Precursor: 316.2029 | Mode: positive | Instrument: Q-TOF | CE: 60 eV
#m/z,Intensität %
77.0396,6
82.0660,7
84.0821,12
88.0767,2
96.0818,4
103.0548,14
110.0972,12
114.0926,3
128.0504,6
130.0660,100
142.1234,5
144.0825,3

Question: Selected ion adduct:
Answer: [M+H]+
Question: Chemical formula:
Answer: C18H25N3O2
Question: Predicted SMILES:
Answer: COCCN1CCCC(NC(=O)Cn2ccc3ccccc32)C1
Question: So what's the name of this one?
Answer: 2-(1H-indol-1-yl)-N-[1-(2-methoxyethyl)piperidin-3-yl]acetamide
